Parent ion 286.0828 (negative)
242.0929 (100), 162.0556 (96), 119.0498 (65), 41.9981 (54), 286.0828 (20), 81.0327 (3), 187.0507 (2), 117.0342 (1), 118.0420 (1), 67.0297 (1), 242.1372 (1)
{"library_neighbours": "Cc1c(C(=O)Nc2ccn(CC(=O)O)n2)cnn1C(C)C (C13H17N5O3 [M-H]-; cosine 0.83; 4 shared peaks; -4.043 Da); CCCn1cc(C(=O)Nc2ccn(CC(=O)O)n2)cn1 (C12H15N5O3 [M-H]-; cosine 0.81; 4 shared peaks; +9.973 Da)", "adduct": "[M-H]-", "formula": "C14H13N3O4", "groups": "carboxylic acid; amide; benzene ring; pyrazole", "smiles": "O=C(O)Cn1ccc(NC(=O)c2ccc3c(c2)CCO3)n1", "instrument": "Orbitrap ID-X", "collision_energy": "merged NCE 20/30/60"}
